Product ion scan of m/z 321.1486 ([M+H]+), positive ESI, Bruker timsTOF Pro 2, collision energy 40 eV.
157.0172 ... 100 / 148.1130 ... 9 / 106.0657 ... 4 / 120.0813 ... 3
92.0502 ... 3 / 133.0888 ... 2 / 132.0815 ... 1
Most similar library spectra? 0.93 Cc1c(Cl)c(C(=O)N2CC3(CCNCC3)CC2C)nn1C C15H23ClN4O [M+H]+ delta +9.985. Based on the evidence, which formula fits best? C16H21ClN4O. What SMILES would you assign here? Cc1c(Cl)c(C(=O)NCC(c2cccnc2)C(C)C)nn1C.
